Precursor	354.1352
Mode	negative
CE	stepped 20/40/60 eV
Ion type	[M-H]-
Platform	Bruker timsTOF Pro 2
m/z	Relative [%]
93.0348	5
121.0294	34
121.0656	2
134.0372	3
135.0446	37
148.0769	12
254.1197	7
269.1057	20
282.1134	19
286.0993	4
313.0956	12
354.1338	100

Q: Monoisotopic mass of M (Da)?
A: 355.1420
Q: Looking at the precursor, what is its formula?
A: C20H20NO5-
Q: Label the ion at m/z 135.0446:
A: C8H7O2-
Q: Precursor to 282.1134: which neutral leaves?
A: C3H4O2
Q: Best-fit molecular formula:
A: C20H21NO5
Q: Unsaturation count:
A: 11
Q: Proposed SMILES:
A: O=C(CCc1ccc2c(c1)OCCCO2)NCc1cccc(C(=O)O)c1
